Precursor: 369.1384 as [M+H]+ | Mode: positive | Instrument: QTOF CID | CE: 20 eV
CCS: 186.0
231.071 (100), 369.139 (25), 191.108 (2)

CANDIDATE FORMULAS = C27H16N2 (-0.6 ppm), C19H20N4O2S (+1.2 ppm), C12H21FN4O8 (-8.7 ppm), C16H21F5N2S (-9.3 ppm); 103 CHNOPSFCl formulas within 10 ppm
FORMULA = C19H20N4O2S
SMILES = COc1ccc(C2CCCN2c2nnc(-c3ccccn3)s2)c(OC)c1
NAME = 2-{5-[2-(2,4-dimethoxyphenyl)pyrrolidin-1-yl]-1,3,4-thiadiazol-2-yl}pyridine
